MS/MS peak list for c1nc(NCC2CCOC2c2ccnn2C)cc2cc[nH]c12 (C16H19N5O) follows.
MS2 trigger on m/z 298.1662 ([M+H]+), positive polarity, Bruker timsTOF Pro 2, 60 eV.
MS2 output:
strong (>30%): 117.045 [C7H5N2+]
medium (5-30%): 90.034 [C6H4N+] 119.061 [C7H7N2+] 146.072 [C8H8N3+]
CCS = 166.7
